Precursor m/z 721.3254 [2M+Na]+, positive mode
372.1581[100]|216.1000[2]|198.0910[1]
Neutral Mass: 349.1678
Formula: C22H23NO3
Precursor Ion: C44H46N2NaO6+
Fragments: 372.1581 C22H23NNaO3+
Smiles: CCC(CNC(=O)C1C2Cc3ccccc3C21)(C(=O)O)c1ccccc1
Instrument: Bruker timsTOF Pro 2
Collision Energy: 60 eV
Ccs: 276.4
